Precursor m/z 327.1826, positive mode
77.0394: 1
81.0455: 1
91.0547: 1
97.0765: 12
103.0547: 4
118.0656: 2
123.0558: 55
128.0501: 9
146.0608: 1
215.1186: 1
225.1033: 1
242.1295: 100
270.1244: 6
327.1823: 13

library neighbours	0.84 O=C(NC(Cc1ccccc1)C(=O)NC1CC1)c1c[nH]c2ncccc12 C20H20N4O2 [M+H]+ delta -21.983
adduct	[M+H]+
neutral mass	326.1743
candidate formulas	C9H24FN8O2P (+2.9 ppm), C18H22N4O2 (+3.2 ppm), C13H20F2N8 (-7.9 ppm), C23H22N2 (-9.1 ppm); 32 CHNOPSFCl formulas within 10 ppm
formula	C18H22N4O2
smiles	Cc1cc(C(=O)NC(Cc2ccccc2)C(=O)NC2CC2)n(C)n1
name	N-cyclopropyl-2-[(1,3-dimethyl-1H-pyrazol-5-yl)formamido]-3-phenylpropanamide
instrument	Bruker timsTOF Pro 2
collision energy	stepped 20/40/60 eV
ccs	186.3
